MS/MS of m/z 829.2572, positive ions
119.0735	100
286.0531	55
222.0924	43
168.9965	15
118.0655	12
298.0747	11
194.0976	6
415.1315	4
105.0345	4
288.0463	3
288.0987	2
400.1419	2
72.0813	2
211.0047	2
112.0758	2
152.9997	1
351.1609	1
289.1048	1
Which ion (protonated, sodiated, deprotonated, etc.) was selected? [2M+H]+. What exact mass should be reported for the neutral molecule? 414.1249. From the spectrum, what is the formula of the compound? C21H22N2O5S. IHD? 12. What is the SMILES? O=C(OCC(=O)N1CCCC1)c1cccc(S(=O)(=O)N2CCc3ccccc32)c1. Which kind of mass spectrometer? Bruker timsTOF Pro 2. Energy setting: 60 eV. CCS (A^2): 274.5.
